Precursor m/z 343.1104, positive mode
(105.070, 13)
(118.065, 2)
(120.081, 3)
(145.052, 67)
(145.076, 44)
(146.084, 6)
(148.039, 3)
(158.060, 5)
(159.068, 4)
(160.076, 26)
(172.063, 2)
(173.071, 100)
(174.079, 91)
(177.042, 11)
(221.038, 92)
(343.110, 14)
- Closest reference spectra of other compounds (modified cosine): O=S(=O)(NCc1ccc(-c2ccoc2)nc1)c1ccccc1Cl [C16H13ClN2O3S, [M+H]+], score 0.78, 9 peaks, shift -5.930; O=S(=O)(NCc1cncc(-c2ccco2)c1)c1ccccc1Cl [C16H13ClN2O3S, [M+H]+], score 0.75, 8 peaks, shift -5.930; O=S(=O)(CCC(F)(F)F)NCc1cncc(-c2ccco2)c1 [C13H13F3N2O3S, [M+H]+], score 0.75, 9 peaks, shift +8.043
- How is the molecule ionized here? [M+H]+
- Deduce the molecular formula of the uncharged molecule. C18H18N2O3S
- Predicted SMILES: Cc1cccc(CS(=O)(=O)NCc2ccc(-c3ccco3)nc2)c1
- Which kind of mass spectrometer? Orbitrap ID-X
- Collision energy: NCE 45%
